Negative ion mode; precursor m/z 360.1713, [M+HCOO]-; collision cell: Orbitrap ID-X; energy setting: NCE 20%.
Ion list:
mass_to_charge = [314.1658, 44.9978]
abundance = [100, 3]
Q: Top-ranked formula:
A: C13H25N5O2S
Q: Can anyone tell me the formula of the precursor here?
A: C14H26N5O4S-
Q: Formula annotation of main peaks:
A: 314.1658 C13H24N5O2S-
Q: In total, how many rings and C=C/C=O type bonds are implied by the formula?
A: 4
Q: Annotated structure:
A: CCCCS(=O)(=O)NCCNc1cc(NCC)nc(C)n1
